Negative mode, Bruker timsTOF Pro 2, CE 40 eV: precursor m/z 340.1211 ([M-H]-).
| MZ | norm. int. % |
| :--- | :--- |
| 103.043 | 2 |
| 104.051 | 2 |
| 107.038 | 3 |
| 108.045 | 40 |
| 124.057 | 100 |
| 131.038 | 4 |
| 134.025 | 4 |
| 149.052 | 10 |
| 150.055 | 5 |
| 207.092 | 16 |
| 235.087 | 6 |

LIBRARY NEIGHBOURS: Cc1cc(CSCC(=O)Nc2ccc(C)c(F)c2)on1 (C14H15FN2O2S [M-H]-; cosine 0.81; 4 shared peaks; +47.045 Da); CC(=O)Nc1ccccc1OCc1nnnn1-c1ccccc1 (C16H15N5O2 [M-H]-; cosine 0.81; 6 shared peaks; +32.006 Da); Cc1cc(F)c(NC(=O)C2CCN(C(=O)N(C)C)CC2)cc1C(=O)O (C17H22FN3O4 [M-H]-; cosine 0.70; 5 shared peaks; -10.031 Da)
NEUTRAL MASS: 341.1288
FORMULA: C17H16FN5O2
RDBE: 12
SMILES: CC(=O)Nc1ccccc1OCc1nnnn1-c1cc(C)ccc1F
NAME: N-(2-{[1-(2-fluoro-5-methylphenyl)-1H-1,2,3,4-tetrazol-5-yl]methoxy}phenyl)acetamide
